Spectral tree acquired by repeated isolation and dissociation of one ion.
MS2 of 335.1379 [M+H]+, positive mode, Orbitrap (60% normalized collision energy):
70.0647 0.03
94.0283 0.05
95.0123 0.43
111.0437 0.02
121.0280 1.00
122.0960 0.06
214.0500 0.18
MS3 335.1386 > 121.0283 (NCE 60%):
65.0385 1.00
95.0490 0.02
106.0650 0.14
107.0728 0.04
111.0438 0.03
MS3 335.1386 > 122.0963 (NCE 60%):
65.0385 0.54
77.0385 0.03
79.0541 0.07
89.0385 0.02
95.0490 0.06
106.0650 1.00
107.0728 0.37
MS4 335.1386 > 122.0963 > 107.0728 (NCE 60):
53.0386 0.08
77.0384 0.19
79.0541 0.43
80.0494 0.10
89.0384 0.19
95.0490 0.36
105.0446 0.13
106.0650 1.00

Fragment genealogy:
C20H19N2O3+ -(C12H7NO3)-> C8H12N+ -(CH3)-> C7H9N+
Which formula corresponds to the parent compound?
C20H18N2O3
Any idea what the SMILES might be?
Cc1cc(C)cc(NC(=O)c2ccc(NC(=O)c3ccco3)cc2)c1
